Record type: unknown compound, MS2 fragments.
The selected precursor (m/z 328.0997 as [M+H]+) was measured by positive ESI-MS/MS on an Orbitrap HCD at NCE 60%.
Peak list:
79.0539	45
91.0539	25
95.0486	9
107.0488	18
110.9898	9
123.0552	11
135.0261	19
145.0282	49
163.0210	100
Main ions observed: 163.0210 C9H7OS+; 145.0282 C9H5O2+; 79.0539 C6H7+
Molecular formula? C18H17NO3S
Rings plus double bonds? 11
Q: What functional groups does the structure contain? amide, benzene ring, furan, thiophene
Translate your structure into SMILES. CC(Oc1ccccc1)C(=O)NCc1ccc(-c2ccsc2)o1
